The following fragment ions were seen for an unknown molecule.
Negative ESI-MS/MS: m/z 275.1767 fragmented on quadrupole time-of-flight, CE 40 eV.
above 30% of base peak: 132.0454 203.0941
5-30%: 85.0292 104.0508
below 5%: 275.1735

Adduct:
[M-H]-
Which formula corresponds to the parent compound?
C16H24N2O2
Functional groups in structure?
amide, tertiary amine, benzene ring
State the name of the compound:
N-{4-[(diethylamino)methyl]phenyl}oxolane-3-carboxamide
SMILES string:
CCN(CC)Cc1ccc(NC(=O)C2CCOC2)cc1
